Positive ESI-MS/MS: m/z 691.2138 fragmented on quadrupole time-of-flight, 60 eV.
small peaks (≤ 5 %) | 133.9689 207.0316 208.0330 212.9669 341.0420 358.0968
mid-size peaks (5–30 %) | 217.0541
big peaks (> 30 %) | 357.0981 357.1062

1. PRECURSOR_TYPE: [2M+Na]+
2. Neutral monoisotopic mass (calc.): 334.1129
3. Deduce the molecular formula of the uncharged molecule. C17H16F2N2O3
